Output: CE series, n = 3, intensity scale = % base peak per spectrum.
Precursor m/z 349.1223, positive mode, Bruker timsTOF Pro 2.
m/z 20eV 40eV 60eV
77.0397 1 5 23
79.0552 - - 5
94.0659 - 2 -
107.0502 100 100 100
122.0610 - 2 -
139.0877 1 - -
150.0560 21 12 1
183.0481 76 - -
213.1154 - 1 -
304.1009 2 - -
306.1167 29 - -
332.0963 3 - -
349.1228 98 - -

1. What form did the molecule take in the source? [M+H]+
2. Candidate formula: C17H20N2O4S
3. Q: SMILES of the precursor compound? C(C)S(=O)(=O)c1ccc(CNC(=O)c2coc(CC3CC3)n2)cc1
